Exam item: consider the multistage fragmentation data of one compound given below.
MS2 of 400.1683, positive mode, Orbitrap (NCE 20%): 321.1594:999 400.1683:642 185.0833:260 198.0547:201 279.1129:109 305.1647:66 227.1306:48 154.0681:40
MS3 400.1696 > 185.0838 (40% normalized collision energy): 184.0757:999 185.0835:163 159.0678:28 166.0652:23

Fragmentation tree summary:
C21H26N3O3S+ -(C9H15N2O2S)-> C12H11NO+
- Anyone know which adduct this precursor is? [M+H]+
- What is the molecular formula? C21H25N3O3S
- Report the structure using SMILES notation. CN=S1(=O)CCCC2(CCCN2C(=O)c2cccc(Oc3ccccn3)c2)C1
